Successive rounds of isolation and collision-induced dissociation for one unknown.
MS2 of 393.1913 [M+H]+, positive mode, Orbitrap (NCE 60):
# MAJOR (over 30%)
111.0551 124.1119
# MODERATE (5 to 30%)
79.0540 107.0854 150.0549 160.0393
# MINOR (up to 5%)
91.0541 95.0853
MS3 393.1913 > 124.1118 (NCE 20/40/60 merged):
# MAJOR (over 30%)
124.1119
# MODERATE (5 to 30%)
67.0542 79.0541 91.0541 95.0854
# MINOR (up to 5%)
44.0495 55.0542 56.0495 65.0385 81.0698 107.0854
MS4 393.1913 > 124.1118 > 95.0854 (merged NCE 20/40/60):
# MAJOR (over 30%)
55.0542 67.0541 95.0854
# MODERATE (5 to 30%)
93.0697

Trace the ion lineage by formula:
C22H25N4O3+ -(C14H11N3O3)-> C8H14N+ -(CH3N)-> C7H11+
{"formula": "C22H24N4O3", "smiles": "Cc1cnc(OCC23CCCC2CN(C(=O)Cc2noc4ccccc24)C3)nc1"}
